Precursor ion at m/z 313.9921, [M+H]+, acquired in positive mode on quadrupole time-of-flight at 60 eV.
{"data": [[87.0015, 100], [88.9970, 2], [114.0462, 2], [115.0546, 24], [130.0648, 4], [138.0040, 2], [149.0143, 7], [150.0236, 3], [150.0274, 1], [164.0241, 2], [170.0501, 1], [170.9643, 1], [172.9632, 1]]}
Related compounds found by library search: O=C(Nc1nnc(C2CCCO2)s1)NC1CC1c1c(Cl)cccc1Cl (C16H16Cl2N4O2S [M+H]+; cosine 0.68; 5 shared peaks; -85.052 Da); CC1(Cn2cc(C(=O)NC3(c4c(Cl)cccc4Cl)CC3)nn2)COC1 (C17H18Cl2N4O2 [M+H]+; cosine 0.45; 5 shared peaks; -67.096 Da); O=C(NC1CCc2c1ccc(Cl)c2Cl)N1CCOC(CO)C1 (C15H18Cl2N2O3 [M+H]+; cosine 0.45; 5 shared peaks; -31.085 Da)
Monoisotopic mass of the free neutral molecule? 312.9843
Formula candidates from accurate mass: C8H12NO6PS2 (+1.5 ppm), C12H9Cl2N3OS (+1.6 ppm), C10H8ClN5OS2 (-3.4 ppm), C9H7Cl2F2N3O3 (+5.0 ppm), C9H9ClFNO6S (+8.0 ppm); 66 CHNOPSFCl formulas within 10 ppm
Candidate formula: C12H9Cl2N3OS
For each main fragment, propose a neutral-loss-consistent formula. 130.0648 C9H8N+, 115.0546 C9H7+, 87.0015 C2H3N2S+
Ring/double-bond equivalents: 9
Write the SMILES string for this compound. O=C(NC1(c2ccc(Cl)c(Cl)c2)CC1)c1cnns1
